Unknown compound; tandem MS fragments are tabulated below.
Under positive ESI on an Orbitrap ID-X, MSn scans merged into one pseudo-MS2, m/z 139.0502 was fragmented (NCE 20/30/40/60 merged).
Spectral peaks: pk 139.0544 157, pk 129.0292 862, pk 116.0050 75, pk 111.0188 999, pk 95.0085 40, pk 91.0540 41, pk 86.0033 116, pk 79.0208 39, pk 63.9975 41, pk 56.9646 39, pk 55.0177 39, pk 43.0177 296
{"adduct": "[M+H-H2O]+", "formula": "C6H8N2O3", "groups": "carboxylic acid, pyrazole", "smiles": "CCn1[nH]c(C(=O)O)cc1=O", "name": "1-ethyl-5-hydroxy-1H-pyrazole-3-carboxylic acid"}
